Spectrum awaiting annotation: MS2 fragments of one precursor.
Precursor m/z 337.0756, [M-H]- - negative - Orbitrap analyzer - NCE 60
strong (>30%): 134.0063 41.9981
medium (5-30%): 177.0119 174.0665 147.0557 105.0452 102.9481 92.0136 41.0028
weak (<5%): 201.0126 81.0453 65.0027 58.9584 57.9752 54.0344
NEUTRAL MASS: 338.0837
PRECURSOR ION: C17H13N4O2S-
FRAGMENTS: 177.0119 C8H5N2OS-, 174.0665 C9H8N3O-, 134.0063 C7H4NS-, 92.0136 C5H2NO-, 41.9981 CNO-
DIAGNOSTIC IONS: 41.9981 = cyanate
FORMULA: C17H14N4O2S
RDBE: 13
GROUPS: amide, benzene ring, furan, pyrazole, thiazole
SMILES: Cn1nccc1-c1ccc(CNC(=O)c2ccc3ncsc3c2)o1
